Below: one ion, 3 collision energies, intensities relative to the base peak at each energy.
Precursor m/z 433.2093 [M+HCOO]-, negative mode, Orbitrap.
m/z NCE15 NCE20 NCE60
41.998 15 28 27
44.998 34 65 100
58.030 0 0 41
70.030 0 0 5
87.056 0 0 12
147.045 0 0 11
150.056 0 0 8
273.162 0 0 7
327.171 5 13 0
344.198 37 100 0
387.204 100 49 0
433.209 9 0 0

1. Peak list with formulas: 387.204 C20H27N4O4-; 344.198 C19H26N3O3-; 327.171 C19H23N2O3-; 147.045 C9H7O2-; 87.056 C3H7N2O-; 58.030 C2H4NO-; 41.998 CNO-
2. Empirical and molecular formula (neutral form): C20H28N4O4
3. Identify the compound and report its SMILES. COc1cc(C)ccc1C(=O)N1CCC2(NC(=O)CCNC(N)=O)CCCC12
